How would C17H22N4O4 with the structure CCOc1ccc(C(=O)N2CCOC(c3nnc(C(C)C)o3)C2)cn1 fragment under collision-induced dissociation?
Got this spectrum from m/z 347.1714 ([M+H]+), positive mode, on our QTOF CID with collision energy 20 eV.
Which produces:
# mz | rel_int | Ion
122.024 | 7 | C6H4NO2+
150.056 | 100 | C8H8NO2+
193.098 | 2 | C10H13N2O2+
347.172 | 34 | C17H23N4O4+
Collision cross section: 186.3
